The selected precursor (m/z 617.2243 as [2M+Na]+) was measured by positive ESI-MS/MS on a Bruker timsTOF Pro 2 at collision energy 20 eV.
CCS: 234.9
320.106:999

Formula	C15H17F2NO3
